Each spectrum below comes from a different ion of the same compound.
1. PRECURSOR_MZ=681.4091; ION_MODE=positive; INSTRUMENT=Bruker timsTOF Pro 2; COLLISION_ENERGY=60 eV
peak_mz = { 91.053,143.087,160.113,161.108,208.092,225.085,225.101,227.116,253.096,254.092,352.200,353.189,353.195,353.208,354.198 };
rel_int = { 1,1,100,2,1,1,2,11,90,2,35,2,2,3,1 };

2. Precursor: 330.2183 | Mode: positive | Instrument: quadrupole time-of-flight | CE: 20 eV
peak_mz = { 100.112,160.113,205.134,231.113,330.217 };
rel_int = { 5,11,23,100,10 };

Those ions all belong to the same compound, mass 329.2099 from 681.4091 as [2M+Na]+; 329.2110 from 330.2183 as [M+H]+.
Question: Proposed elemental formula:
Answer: C19H27N3O2
Question: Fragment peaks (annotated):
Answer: from the [2M+Na]+ precursor, 352.200 C19H27N3NaO2+; 253.096 C13H14N2NaO2+; 227.116 C12H16N2NaO+; 160.113 C11H14N+
Question: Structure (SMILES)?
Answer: O=C(CN1CCC(c2ccccc2)C1)NC(=O)NC1CCCCC1
